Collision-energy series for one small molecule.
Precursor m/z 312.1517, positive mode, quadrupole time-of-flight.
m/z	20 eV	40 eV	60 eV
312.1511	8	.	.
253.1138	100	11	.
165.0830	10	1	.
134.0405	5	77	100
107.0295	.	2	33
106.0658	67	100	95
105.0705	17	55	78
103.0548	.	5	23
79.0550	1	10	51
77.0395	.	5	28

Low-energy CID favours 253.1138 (C16H14FN2+), whereas high-energy CID favours 134.0405 (C8H5FN+).
What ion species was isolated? [M+H]+. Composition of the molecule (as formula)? C18H18FN3O. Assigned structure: CN(Cc1ccc(F)c(C#N)c1)C(CC(N)=O)c1ccccc1.
